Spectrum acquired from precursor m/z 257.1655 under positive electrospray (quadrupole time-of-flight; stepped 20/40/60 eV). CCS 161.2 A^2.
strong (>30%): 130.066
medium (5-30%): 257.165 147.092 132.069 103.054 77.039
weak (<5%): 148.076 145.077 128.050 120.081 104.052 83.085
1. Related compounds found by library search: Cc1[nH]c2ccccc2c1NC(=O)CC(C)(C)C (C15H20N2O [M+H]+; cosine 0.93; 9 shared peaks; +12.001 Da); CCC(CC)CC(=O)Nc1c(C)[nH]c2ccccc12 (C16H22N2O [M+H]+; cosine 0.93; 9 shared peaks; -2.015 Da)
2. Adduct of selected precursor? [M+H]+
3. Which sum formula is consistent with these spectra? C16H20N2O
4. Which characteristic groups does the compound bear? amide; benzene ring; indole
5. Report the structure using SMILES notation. C1(C)(CCC(=O)Nc2c(C)[nH]c3ccccc23)CC1
